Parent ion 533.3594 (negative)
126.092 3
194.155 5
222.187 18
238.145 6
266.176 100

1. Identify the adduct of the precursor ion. [2M-H]-
2. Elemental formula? C15H25NO3
3. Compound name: 3-[1-(1-ethylcyclobutanecarbonyl)piperidin-3-yl]propanoic acid
4. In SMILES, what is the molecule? CCC1(C(=O)N2CCCC(CCC(=O)O)C2)CCC1
5. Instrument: Bruker timsTOF Pro 2
6. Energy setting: 60 eV
7. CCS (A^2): 232.2
